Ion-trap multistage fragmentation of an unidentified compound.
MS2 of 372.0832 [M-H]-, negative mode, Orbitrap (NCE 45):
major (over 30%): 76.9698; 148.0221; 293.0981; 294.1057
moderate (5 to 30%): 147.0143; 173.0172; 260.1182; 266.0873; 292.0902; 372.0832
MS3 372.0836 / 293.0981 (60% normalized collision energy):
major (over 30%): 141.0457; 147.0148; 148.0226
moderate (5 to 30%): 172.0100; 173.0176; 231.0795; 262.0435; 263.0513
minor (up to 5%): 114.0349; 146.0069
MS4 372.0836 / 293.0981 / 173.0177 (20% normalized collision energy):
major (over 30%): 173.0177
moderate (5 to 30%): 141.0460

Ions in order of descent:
C18H18N3O2S2-, minus CH3O2S gives C17H15N3S-, minus C8H10N gives C9H5N2S-
1. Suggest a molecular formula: C18H19N3O2S2
2. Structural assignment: CCCc1cc(-c2nc(-c3ccc(NS(C)(=O)=O)cc3)cs2)ccn1
